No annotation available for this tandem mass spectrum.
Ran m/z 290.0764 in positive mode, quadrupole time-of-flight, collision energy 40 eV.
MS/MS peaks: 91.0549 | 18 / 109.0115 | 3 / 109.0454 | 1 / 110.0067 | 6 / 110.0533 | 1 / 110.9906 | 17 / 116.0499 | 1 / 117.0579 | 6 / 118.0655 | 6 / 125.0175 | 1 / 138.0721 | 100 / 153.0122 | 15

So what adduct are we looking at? [M+H]+. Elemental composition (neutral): C14H12FN3OS. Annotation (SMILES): Cc1cccc(F)c1NCc1nnc(-c2cccs2)o1.
